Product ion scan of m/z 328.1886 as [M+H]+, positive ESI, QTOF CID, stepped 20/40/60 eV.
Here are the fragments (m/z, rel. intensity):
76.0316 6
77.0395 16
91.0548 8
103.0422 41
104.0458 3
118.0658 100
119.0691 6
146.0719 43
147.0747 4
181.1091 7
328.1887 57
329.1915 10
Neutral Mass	327.1808
Precursor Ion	C16H22N7O+
Fragments	146.0719 C8H8N3+; 91.0548 C7H7+; 77.0395 C6H5+
Diagnostic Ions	91.0548 = benzyl/tropylium, 77.0395 = phenyl
Formula	C16H21N7O
Rdbe	10
Groups	methoxy; tertiary amine; benzene ring; pyrrolidine
Smiles	COC1CN(Cc2ccc3c(c2)nnn3C)CC1c1cn(C)nn1
